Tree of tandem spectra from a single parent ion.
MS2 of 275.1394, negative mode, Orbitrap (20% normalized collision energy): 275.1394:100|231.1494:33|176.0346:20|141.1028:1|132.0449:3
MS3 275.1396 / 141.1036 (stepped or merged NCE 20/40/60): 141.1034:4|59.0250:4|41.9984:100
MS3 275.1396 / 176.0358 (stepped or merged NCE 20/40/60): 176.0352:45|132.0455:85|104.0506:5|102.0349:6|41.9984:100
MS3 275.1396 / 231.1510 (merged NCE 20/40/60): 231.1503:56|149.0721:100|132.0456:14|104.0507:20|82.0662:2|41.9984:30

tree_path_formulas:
C15H19N2O3-, minus C8H6O2 gives C7H13N2O-
C15H19N2O3-, minus C6H13N gives C9H6NO3-
C15H19N2O3-, minus CO2 gives C14H19N2O-
Adduct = [M-H]-
Formula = C15H20N2O3
Smiles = C(=O)(O)c1cccc(CNC(=O)N2CCCC2(C)C)c1
